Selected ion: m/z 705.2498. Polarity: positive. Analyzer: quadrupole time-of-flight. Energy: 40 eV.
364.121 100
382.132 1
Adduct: [2M+Na]+
Formula: C17H19N5OS
Precursor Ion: C34H38N10NaO2S2+
